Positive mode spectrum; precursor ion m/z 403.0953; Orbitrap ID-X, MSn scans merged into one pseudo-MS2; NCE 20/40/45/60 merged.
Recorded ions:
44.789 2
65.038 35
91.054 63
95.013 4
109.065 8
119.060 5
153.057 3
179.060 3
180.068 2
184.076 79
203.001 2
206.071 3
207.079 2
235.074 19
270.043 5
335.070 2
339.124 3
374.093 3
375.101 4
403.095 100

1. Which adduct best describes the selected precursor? [M+H]+
2. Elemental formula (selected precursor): C22H16ClN4O2+
3. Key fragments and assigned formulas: 375.101 C21H16ClN4O+; 339.124 C21H15N4O+; 91.054 C7H7+
4. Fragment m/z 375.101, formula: C21H16ClN4O+
5. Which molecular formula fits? C22H15ClN4O2
6. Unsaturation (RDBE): 17
7. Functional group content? benzene ring; furan; pyrazole; pyrimidine; aryl chloride
8. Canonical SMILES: Cc1cccc(-n2c(-c3ccco3)nc3c(cnn3-c3ccccc3Cl)c2=O)c1
